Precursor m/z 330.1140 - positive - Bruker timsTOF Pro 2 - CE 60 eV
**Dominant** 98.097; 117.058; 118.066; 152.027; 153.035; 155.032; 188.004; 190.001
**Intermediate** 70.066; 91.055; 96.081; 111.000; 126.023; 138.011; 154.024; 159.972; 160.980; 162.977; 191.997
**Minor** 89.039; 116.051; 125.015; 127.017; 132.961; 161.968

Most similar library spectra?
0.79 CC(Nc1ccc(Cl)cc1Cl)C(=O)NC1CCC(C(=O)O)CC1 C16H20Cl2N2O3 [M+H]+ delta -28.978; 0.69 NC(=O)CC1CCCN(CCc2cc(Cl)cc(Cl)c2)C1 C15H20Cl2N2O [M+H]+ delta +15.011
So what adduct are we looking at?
[M+H]+
Formulas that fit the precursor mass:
C15H21Cl2N3O (+1.7 ppm), C13H20ClN5OS (-3.0 ppm), C9H15F4N7S (+6.5 ppm), C16H15F4NO2 (+8.6 ppm); 62 CHNOPSFCl formulas within 10 ppm
Give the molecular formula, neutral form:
C15H21Cl2N3O
rdbe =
6
Resolved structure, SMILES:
C1CN(C)CCC1NC(=O)C(C)Nc1ccc(Cl)cc1Cl
